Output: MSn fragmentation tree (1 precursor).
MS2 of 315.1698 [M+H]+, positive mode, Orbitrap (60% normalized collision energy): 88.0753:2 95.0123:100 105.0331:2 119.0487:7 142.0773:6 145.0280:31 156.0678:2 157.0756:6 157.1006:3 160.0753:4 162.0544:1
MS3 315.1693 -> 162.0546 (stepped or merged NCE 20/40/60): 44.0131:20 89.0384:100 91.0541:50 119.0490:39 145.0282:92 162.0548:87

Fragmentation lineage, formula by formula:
C18H23N2O3+ -(C9H15NO)-> C9H8NO2+
- So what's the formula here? C18H22N2O3
- Structural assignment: Cc1ccc(C(CNC(=O)c2ccco2)N2CCOCC2)cc1
